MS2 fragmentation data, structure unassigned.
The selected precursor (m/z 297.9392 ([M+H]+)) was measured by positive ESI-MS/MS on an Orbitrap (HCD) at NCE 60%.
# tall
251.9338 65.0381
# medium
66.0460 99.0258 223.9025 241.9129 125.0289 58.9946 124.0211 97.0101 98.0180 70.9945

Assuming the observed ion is [M+H]+, M is 297.9392 - 1.0073 = 296.9319 Da.
Allowing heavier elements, C7H8INO2S fits at -0.4 ppm (RDBE 4).
Consistent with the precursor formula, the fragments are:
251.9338 C6H7INS+, loss of formic acid (or H2O + CO) (CH2O2)
241.9129 C4H5INOS+, loss of C3H4O
223.9025 C4H3INS+, loss of C3H6O2 (methyl acetate or propionic acid)
125.0289 C6H7NS+, loss of CH2IO2
124.0211 C6H6NS+, loss of CH3IO2
Best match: CC(C)(C(=O)O)c1csc(I)n1 [C7H8INO2S]
